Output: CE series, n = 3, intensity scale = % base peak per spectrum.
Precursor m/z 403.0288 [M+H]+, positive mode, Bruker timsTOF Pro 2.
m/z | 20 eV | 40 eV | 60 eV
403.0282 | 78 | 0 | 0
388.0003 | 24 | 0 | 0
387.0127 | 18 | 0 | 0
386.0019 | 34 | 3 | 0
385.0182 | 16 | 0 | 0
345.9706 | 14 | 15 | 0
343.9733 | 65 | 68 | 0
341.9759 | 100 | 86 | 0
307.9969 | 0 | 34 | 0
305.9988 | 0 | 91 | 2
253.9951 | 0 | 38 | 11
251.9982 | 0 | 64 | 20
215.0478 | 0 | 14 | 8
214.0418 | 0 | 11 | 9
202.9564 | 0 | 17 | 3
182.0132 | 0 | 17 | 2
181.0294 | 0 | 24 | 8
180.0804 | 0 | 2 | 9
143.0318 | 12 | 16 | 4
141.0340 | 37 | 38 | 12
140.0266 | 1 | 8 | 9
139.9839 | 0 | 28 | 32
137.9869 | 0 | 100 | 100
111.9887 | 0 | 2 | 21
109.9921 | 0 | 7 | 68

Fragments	386.0019 C16H14Cl2NO4S+, 385.0182 C16H15Cl2N2O3S+, 341.9759 C14H10Cl2NO3S+, 305.9988 C14H9ClNO3S+, 215.0478 C8H11N2O3S+, 202.9564 C7H4ClO3S+
Formula	C16H16Cl2N2O4S
Name	4-chloro-3-[(3-chloro-4-methylphenyl)sulfamoyl]-N-(2-hydroxyethyl)benzamide
Smiles	O=C(NCCO)c1ccc(Cl)c(S(=O)(=O)Nc2ccc(C)c(Cl)c2)c1
